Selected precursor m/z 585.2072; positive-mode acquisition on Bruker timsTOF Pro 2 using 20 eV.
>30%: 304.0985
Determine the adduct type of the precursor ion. [2M+Na]+
Neutral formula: C14H19NO3S
